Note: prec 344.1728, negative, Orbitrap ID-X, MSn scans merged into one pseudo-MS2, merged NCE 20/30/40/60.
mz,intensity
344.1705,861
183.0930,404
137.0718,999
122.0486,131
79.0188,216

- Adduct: [M-H]-
- Neutral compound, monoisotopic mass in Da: 345.1801
- Deduce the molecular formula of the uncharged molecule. C17H23N5O3
- Assign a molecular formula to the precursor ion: C17H22N5O3-
- What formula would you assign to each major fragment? 137.0718 C7H9N2O-; 122.0486 C6H6N2O-
- Structure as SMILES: Cc1nn(C)c(=O)c(C(=O)Nc2cc(C3CCCOC3)nn2C)c1C
